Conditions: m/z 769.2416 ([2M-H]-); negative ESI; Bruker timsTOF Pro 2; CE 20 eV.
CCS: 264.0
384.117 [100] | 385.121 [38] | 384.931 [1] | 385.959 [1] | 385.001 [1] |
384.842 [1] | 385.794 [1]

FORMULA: C20H17F2N3O3
PRECURSOR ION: C40H33F4N6O6-
